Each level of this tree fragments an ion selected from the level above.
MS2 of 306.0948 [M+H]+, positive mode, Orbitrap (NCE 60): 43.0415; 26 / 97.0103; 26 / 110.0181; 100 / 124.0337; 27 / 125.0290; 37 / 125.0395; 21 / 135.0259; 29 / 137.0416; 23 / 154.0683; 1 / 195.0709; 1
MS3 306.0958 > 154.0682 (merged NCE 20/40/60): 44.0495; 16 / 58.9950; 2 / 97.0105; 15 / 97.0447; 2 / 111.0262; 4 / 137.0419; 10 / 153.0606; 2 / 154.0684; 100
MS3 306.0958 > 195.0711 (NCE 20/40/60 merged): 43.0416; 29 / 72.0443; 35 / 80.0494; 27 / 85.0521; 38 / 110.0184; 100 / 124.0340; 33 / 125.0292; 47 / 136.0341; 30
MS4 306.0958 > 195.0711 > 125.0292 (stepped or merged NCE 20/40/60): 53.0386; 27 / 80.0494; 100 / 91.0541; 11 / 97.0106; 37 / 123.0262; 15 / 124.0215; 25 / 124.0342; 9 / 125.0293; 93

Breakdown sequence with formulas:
C16H17FNO2S+ -(C8H5FO2)-> C8H12NS+
C16H17FNO2S+ -(C6H4FO)-> C10H13NOS+ -(C4H6O)-> C6H7NS+
Q: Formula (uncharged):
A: C16H16FNO2S
Q: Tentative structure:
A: O=C(COc1ccc(F)cc1)N1CCC(c2ccsc2)C1
